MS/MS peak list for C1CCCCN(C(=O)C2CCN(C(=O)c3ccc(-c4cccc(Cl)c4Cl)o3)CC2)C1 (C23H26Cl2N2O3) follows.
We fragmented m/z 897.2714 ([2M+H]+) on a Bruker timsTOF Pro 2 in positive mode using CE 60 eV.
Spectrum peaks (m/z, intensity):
Mz=126.089 height=6
Mz=237.161 height=100
Mz=322.043 height=8
Mz=350.038 height=6
CCS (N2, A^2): 285.8
